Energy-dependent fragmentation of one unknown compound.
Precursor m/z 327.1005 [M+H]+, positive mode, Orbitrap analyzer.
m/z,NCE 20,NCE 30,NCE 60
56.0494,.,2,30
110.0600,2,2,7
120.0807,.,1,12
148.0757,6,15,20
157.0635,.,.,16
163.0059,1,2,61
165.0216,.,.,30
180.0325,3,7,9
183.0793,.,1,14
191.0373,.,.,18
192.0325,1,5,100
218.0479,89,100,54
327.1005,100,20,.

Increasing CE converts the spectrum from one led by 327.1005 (C17H16ClN4O+) to one led by 192.0325 (C9H7ClN3+).
Assigned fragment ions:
218.0479 C11H9ClN3+, 192.0325 C9H7ClN3+, 191.0373 C10H8ClN2+, 165.0216 C8H6ClN2+, 163.0059 C8H4ClN2+, 157.0635 C9H7N3+, 148.0757 C9H10NO+, 120.0807 C8H10N+
Composition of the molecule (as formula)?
C17H15ClN4O
Candidate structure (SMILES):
Cc1cc(OC2CN(c3ncnc4ccc(Cl)cc34)C2)ccn1
